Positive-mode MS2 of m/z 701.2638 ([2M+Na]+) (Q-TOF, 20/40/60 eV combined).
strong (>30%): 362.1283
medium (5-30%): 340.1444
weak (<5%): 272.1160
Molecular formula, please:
C19H18FN3O2
Substructure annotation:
amide; benzene ring; pyridine; aryl fluoride
Compound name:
N-[4-(5-fluoro-1,2,3,4-tetrahydroisoquinoline-2-carbonyl)pyridin-2-yl]cyclopropanecarboxamide
Inferred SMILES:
O=C(Nc1cc(C(=O)N2CCc3c(F)cccc3C2)ccn1)C1CC1
